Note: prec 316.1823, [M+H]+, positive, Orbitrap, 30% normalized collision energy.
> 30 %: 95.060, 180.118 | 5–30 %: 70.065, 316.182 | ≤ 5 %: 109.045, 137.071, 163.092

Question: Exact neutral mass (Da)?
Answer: 315.1747
Question: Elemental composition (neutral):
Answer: C18H22FN3O
Question: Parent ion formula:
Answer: C18H23FN3O+
Question: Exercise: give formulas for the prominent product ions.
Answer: 180.118 C11H15FN+, 95.060 C5H7N2+, 70.065 C4H8N+
Question: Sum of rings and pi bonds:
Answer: 9
Question: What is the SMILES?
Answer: Cn1cc(CCC(=O)N2CCCC2Cc2cccc(F)c2)cn1
